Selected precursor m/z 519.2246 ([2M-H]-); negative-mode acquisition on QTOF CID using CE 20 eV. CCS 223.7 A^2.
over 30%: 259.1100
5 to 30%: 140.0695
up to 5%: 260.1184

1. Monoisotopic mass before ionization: 260.1161
2. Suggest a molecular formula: C14H16N2O3
